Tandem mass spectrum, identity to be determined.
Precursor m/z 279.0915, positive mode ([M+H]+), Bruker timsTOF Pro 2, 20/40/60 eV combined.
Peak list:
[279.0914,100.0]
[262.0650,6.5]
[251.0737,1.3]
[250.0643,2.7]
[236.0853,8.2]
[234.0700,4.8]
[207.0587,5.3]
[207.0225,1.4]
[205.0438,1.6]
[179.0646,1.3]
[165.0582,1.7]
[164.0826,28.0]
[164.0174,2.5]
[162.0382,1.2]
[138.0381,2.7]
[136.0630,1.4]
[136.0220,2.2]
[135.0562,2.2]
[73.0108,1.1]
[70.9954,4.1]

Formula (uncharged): C12H14N4O2S
Compound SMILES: c1(C)nc(-c2c(C)c(C)nn(C)c2=O)sc1C(N)=O
